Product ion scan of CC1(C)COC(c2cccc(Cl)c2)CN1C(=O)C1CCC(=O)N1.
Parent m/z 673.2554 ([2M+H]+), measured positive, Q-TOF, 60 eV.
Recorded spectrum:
mz: 84.0443, 118.0653, 154.0421, 237.0793, 265.0735
Abund: 65.8, 4.1, 100.0, 5.7, 23.9
annotation: C4H6NO+, C8H8N+, C8H9ClN+, C12H14ClN2O+, C13H14ClN2O2+
